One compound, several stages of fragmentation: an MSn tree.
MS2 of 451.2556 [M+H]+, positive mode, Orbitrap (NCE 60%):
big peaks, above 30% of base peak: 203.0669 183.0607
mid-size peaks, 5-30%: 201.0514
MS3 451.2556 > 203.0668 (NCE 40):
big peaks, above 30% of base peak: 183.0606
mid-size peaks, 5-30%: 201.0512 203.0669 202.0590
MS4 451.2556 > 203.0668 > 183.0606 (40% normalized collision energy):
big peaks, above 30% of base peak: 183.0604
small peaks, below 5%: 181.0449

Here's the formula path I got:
C28H33F2N2O+ -(C15H24N2O)-> C13H9F2+ -(FH)-> C13H8F+
{"formula": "C28H32F2N2O", "class": "Diphenylmethanes", "smiles": "Fc1ccc(C(OCCN2CCN(CCCc3ccccc3)CC2)c2ccc(F)cc2)cc1", "name": "Vanoxerine"}
